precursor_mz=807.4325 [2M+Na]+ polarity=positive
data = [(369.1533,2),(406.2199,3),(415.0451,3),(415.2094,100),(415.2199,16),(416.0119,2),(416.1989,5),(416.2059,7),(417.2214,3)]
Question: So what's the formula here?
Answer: C23H28N4O2
Question: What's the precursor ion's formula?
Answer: C46H56N8NaO4+
Question: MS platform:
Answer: Bruker timsTOF Pro 2
Question: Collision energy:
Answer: 60 eV
Question: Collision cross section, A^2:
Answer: 276.4
